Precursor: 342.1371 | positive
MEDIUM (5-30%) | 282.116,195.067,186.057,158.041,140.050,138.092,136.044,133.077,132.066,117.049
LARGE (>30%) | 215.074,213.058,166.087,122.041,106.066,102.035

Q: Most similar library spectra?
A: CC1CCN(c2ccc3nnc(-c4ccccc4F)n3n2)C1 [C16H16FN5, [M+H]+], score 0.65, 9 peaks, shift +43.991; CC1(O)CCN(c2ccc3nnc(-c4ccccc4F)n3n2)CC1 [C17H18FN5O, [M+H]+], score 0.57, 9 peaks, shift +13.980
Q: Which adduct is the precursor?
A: [M+H]+
Q: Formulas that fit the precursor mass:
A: C11H24ClN5O3S (+2.9 ppm), C17H16FN5O2 (+3.0 ppm), C12H22F2N3O4P (-5.2 ppm), C12H17ClFN9 (+5.5 ppm); 53 CHNOPSFCl formulas within 10 ppm
Q: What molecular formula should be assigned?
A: C17H16FN5O2
Q: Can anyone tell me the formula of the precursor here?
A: C17H17FN5O2+
Q: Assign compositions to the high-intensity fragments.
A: 282.116 C15H13FN5+; 215.074 C11H8FN4+; 213.058 C11H6FN4+
Q: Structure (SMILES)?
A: COC(=O)C1CCCN1c1ccc2nnc(-c3ccccc3F)n2n1
Q: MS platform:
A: Bruker timsTOF Pro 2
Q: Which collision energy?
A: 60 eV
Q: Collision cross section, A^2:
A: 173.8
